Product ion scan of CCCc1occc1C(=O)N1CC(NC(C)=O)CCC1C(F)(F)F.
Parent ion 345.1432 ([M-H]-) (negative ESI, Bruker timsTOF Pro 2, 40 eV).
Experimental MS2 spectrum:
strong (>30%): 109.0652 185.0485 216.1019 226.0869 243.1140 246.1001 263.1218 296.0986
